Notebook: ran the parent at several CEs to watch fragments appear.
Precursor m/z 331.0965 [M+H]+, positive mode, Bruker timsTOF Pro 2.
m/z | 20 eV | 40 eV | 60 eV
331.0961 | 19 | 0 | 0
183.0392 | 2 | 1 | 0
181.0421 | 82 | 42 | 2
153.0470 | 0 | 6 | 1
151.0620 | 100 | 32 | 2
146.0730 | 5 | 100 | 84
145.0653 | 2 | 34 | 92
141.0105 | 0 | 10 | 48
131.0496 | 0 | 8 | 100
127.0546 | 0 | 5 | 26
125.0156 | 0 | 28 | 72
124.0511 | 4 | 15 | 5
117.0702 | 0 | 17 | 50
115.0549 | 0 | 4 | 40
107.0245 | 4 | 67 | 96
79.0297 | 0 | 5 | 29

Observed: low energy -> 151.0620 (C6H7N4O+) base peak; high energy -> 131.0496 (C9H7O+) base peak.
Formula: C16H15ClN4O2
Smiles: Cc1noc2ncnc(NC3CCCOc4c(Cl)cccc43)c12
